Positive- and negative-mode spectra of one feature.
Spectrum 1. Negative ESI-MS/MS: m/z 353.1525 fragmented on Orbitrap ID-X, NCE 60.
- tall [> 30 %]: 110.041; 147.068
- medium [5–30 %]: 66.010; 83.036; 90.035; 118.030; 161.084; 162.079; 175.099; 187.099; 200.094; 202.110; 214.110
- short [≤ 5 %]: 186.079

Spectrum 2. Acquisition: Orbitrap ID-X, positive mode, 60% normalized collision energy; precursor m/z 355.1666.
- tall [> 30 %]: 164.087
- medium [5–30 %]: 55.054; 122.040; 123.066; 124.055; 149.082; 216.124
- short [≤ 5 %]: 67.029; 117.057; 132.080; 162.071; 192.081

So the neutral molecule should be 354.1598 from 353.1525 as [M-H]-; 354.1593 from 355.1666 as [M+H]+.
FORMULA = C18H19FN6O
FRAGMENTS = from the [M+H]+ precursor, 216.124 C11H14N5+; 164.087 C10H11FN+; 149.082 C7H9N4+; 122.040 C7H5FN+; 55.054 C4H7+
SMILES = CCc1cc(NC2CCCN(c3ccccc3F)C2=O)n2ncnc2n1
